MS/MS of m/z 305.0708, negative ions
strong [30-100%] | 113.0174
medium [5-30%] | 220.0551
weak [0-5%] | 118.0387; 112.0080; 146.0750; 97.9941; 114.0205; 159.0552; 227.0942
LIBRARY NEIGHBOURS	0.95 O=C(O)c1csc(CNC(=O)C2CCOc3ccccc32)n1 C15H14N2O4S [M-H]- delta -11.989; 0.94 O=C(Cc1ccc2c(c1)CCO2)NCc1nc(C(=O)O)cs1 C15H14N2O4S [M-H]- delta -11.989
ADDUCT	[M-H-H2O]-
FORMULA	C15H17ClN2O4
FRAGMENTS	113.0174 C6H6Cl-, 112.0080 C6H5Cl-
SMILES	O=C(CN1CCCCCC1=O)Nc1ccc(C(=O)O)c(Cl)c1
INSTRUMENT	Bruker timsTOF Pro 2
COLLISION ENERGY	40 eV
CCS	171.9
